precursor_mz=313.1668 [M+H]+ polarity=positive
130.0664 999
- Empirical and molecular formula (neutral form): C17H20N4O2
- Assign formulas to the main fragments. 130.0664 C9H8N+
- Degree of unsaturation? 10
- Groups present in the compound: tertiary amine; benzene ring; indole; morpholine
- Candidate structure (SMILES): Cc1noc(C2CN(Cc3cccc4[nH]ccc34)CC(C)O2)n1
- Which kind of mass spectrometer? Bruker timsTOF Pro 2
- Energy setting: 20 eV
- Collision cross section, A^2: 178.6
